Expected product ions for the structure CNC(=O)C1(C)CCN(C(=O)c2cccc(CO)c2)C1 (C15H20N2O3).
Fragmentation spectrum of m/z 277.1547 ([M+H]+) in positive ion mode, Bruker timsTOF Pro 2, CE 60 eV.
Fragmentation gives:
# s (>30%)
89.0388 [C7H5+]
# m (5-30%)
135.0453 [C8H7O2+],77.0393 [C6H5+],107.0496 [C7H7O+]
# w (<5%)
91.0543 [C7H7+]
Collision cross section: 166.4
